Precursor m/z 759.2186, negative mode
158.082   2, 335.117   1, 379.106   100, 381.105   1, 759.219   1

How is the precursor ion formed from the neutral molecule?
[2M-H]-
Empirical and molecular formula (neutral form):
C18H21ClN2O5
Give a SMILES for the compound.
O=C(O)CN(C(=O)C1CCN(c2ccc(Cl)cc2)C1=O)C1CCOCC1
Instrument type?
Bruker timsTOF Pro 2
Which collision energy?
20 eV
Collision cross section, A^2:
272.1
